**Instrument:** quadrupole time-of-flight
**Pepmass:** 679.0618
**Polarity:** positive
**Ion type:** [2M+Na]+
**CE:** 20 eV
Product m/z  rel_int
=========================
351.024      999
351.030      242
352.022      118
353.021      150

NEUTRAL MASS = 328.0352
FORMULA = C13H13FN2O3S2
